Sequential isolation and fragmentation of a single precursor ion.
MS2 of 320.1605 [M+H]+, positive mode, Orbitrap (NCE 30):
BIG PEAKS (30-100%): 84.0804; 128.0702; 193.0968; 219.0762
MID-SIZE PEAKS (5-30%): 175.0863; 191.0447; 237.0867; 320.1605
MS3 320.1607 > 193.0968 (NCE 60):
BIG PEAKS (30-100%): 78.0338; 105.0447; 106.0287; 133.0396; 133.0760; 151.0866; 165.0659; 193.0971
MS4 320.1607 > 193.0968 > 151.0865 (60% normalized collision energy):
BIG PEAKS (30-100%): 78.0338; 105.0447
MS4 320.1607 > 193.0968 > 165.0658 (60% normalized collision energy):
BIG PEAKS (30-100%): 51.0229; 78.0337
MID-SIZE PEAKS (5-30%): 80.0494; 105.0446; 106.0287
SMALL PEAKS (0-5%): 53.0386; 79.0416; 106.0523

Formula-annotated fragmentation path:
C16H22N3O4+ -(C6H9NO2)-> C10H13N2O2+ -(C2H2O)-> C8H11N2O+
C16H22N3O4+ -(C6H9NO2)-> C10H13N2O2+ -(C2H4)-> C8H9N2O2+
Q: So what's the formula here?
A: C16H21N3O4
Q: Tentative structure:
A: COC(=O)c1cnc2c(c1)CCCN2C(=O)N1CCCC(O)C1
